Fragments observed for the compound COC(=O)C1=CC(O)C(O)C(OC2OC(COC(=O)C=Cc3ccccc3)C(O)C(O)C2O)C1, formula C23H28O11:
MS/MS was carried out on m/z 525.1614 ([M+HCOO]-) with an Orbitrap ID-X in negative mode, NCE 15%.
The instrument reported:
1) 59.0135, 0.05 "C2H3O2-"
2) 71.0135, 0.04 "C3H3O2-"
3) 89.0241, 0.05 "C3H5O3-"
4) 101.0241, 0.10 "C4H5O3-"
5) 113.0241, 0.12 "C5H5O3-"
6) 119.0347, 0.16 "C4H7O4-"
7) 143.0345, 0.03 "C6H7O4-"
8) 147.0448, 1.00 "C9H7O2-"
9) 161.0453, 0.18 "C6H9O5-"
10) 161.0604, 0.50 "C10H9O2-"
11) 169.0503, 0.09 "C8H9O4-"
12) 189.0551, 0.64 "C11H9O3-"
13) 219.0653, 0.07 "C12H11O4-"
14) 237.0758, 0.05 "C12H13O5-"
15) 249.0755, 0.11 "C13H13O5-"
16) 309.0962, 0.13 "C15H17O7-"
